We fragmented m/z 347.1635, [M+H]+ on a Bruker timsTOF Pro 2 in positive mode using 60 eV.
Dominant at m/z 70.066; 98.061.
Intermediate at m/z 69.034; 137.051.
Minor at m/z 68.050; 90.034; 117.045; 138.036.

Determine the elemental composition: C16H19FN6O2. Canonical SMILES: c1(F)cc(NC(=O)CN2CCCC2=O)ccc1-c1nnnn1C(C)C.
